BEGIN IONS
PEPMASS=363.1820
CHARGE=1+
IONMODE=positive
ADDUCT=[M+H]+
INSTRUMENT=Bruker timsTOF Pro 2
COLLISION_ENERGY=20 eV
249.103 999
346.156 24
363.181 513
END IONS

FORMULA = C21H22N4O2
SMILES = Cc1ccc(C)c(-n2cnc3cc(C(=O)NC4CC(C(N)=O)C4)ccc32)c1
NAME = 1-(2,5-dimethylphenyl)-N-[(1s,3s)-3-carbamoylcyclobutyl]-1H-1,3-benzodiazole-5-carboxamide
